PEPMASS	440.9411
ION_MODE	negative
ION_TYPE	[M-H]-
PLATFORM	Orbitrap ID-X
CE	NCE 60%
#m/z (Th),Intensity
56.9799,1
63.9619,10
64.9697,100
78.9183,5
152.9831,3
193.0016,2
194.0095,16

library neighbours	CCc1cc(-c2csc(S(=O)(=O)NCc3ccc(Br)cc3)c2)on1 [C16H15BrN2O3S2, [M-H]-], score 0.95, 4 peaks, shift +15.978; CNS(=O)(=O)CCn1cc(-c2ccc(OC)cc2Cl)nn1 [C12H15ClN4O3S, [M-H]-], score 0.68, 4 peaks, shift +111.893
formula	C16H15BrN2O2S3
precursor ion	C16H14BrN2O2S3-
smiles	Cc1nc(-c2cc(S(=O)(=O)NCc3ccc(Br)cc3)c(C)s2)cs1
